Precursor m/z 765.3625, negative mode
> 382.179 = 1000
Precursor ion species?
[2M-H]-
Give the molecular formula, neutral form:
C21H25N3O4
Instrument:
Bruker timsTOF Pro 2
Collision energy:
40 eV
Collision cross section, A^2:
270.5
